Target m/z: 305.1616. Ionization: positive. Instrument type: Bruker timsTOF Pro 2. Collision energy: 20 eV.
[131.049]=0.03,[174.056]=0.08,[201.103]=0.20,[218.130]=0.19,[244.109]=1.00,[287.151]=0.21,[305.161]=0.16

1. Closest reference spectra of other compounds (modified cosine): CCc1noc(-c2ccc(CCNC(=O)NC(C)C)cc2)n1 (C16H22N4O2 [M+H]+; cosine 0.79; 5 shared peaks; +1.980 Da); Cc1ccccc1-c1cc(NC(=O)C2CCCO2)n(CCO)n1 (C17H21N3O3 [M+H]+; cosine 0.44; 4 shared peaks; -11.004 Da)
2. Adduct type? [M+H]+
3. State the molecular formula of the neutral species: C15H20N4O3
4. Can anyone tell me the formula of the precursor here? C15H21N4O3+
5. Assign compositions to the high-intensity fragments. 287.151 C15H19N4O2+; 244.109 C13H14N3O2+; 218.130 C12H16N3O+; 201.103 C12H13N2O+; 131.049 C9H7O+
6. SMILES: C(CO)NC(=O)NCCc1ccc(-c2nc(CC)no2)cc1
